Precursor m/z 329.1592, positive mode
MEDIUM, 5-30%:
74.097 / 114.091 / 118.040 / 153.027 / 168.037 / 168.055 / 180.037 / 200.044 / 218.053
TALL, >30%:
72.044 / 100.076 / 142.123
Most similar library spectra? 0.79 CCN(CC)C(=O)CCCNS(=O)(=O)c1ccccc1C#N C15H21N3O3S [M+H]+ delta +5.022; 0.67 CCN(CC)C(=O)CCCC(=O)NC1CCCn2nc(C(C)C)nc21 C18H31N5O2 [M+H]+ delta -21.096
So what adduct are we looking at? [M+H]+
Formula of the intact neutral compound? C15H19F3N4O
Assigned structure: CCN(CC)C(=O)CCCNc1nc(C(F)(F)F)ccc1C#N
Which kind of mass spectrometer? Bruker timsTOF Pro 2
CE: 60 eV
CCS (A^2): 171.1
